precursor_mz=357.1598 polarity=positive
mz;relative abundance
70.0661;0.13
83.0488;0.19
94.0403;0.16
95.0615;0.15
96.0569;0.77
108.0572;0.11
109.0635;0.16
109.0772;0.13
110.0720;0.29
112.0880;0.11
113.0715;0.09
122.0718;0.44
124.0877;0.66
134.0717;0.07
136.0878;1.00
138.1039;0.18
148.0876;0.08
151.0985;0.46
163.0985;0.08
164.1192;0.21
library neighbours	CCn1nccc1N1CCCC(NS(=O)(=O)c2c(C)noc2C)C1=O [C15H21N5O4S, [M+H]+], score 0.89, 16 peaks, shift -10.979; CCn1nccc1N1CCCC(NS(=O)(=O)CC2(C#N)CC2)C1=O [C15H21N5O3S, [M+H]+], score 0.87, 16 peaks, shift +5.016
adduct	[M+H]+
neutral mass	356.1518
formula	C15H24N4O4S
smiles	CCn1nccc1N1CCCC(NS(=O)(=O)CC2CCOC2)C1=O
instrument	Bruker timsTOF Pro 2
collision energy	60 eV
ccs	182.1
